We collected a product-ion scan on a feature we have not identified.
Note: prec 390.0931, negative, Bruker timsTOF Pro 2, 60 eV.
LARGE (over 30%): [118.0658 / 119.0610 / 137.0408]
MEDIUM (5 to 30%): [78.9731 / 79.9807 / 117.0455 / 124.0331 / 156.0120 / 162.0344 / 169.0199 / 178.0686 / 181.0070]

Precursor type [M-H]-; M(neutral) = 390.0931 + 1.0073 = 391.1004 Da.
Formula: C18H18FN3O4S, +0.4 ppm, RDBE 11 (one of 153 candidates at 10 ppm).
Formulas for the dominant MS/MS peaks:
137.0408 C8H6FO-, loss of C10H11N3O3S
119.0610 C7H7N2-, loss of C11H10FNO4S
118.0658 C8H8N-, loss of C10H9FN2O4S
117.0455 C7H5N2-, loss of C11H12FNO4S
79.9807 H2NO2S-, loss of C18H15FN2O2
The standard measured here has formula C18H18FN3O4S and structure NS(=O)(=O)c1ccc(CN2C(=O)NC3CC2(C)Oc2ccc(F)cc23)cc1.
